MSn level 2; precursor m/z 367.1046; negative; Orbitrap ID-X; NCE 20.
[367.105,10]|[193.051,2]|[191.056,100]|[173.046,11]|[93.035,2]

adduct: [M-H]-
formula: C17H20O9
fragments: 191.056 C7H11O6-, 173.046 C7H9O5-
class: Organooxygen compounds / Alcohols and polyols
np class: Shikimates and Phenylpropanoids / Phenylpropanoids (C6-C3)
smiles: O(C(=O)C=Cc1ccc(O)c(OC)c1)C1CC(O)(C(=O)O)CC(O)C1O
name: 3-Feruloylquinic acid
